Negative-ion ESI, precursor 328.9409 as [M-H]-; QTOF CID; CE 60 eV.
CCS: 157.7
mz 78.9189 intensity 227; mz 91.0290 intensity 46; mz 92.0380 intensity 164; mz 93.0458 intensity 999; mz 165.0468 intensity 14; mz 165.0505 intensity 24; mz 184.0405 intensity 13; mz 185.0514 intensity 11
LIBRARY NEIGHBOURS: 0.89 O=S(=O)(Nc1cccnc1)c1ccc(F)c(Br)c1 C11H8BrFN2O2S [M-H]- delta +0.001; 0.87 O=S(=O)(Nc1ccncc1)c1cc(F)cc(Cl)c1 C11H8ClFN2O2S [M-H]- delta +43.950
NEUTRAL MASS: 329.9474
FORMULA: C11H8BrFN2O2S
SMILES: O=S(=O)(Nc1ccncc1)c1ccc(F)c(Br)c1
